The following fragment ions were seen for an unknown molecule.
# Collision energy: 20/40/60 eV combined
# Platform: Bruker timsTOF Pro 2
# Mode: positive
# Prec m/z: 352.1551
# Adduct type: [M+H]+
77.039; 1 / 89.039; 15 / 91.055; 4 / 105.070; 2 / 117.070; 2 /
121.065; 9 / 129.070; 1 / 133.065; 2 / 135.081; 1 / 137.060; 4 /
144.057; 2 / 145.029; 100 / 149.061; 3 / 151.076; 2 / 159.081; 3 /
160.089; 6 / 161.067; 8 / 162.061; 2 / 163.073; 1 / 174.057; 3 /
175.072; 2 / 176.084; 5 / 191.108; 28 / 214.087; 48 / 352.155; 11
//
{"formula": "C21H21NO4", "smiles": "COc1ccc(OC)c(C2CCCN2C(=O)c2cc3ccccc3o2)c1", "name": "1-(1-benzofuran-2-carbonyl)-2-(2,5-dimethoxyphenyl)pyrrolidine"}
